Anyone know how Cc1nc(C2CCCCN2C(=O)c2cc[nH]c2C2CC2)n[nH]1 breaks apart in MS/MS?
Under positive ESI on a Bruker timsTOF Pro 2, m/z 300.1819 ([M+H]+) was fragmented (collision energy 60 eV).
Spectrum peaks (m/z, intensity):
strong (>30%): 77.040 79.055 84.057 84.082 106.066
medium (5-30%): 105.058 150.103
weak (<5%): 78.035 80.051 96.056 104.050 122.072 134.061
CCS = 169.2
